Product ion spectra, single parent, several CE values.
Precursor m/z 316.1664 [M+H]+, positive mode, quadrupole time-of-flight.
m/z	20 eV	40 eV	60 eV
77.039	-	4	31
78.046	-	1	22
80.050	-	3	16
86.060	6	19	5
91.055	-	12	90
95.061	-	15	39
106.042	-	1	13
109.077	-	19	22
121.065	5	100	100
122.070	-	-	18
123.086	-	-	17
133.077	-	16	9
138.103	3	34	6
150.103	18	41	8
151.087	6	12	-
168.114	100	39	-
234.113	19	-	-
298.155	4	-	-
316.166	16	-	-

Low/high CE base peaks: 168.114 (C8H14N3O+) / 121.065 (C8H9O+).
{"fragments": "234.113 C13H16NO3+; 168.114 C8H14N3O+; 151.087 C8H11N2O+; 150.103 C8H12N3+; 138.103 C7H12N3+; 133.077 C8H9N2+; 121.065 C8H9O+; 109.077 C6H9N2+", "formula": "C17H21N3O3", "smiles": "COc1cccc(CC(=O)NC2CCOC2c2cnn(C)c2)c1"}
